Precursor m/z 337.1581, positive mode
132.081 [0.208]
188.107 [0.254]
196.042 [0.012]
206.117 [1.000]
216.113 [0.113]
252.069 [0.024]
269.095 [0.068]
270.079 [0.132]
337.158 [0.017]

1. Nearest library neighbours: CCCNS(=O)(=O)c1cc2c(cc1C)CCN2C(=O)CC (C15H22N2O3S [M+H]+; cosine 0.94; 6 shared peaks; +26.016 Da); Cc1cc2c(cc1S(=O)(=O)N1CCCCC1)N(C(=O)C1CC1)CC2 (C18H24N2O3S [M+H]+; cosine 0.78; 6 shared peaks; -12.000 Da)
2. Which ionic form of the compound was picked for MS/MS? [M+H]+
3. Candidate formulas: C17H24N2O3S (+0.2 ppm), C15H18F2N6O (-0.6 ppm), C12H25ClN6OS (+2.7 ppm); 24 CHNOPSFCl formulas within 5 ppm
4. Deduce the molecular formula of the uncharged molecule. C17H24N2O3S
5. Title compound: N-CYCLOPENTYL-5-METHYL-1-PROPANOYL-2,3-DIHYDRO-1H-INDOLE-6-SULFONAMIDE
6. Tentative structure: CCC(=O)N1CCc2cc(C)c(S(=O)(=O)NC3CCCC3)cc21
7. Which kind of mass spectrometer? Orbitrap ID-X
8. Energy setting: NCE 30%
